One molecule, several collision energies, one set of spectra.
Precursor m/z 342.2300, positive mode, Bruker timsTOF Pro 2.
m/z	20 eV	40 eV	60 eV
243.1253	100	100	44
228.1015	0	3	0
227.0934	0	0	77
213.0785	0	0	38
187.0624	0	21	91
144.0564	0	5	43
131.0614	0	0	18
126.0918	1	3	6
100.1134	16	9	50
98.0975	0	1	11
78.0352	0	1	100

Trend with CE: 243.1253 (C13H15N4O+) dominant early, 78.0352 (C5H4N+) dominant late.
Which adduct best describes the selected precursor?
[M+H]+
What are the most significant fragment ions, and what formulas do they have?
243.1253 C13H15N4O+; 227.0934 C12H11N4O+; 213.0785 C11H9N4O+; 187.0624 C9H7N4O+; 144.0564 C8H6N3+; 100.1134 C6H14N+; 98.0975 C6H12N+; 78.0352 C5H4N+
Composition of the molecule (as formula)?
C19H27N5O
Please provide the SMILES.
CC1CCCCN1C(=O)Nc1cc(C(C)(C)C)nn1-c1ccccn1
What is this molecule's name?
N-[3-tert-butyl-1-(pyridin-2-yl)-1H-pyrazol-5-yl]-2-methylpiperidine-1-carboxamide
